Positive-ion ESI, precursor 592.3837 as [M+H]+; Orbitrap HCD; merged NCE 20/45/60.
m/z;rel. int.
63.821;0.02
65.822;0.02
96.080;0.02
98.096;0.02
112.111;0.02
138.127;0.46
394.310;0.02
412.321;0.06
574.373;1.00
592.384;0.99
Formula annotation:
C33H53NO8
Q: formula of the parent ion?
C33H54NO8+
Identity:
Imperialine 3-beta-D-glucoside
In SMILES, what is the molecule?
CC1CCC2N(C1)CC1C3CC4C(CC(=O)C5CC(OC6OC(CO)C(O)C(O)C6O)CCC54C)C3CCC1C2(C)O
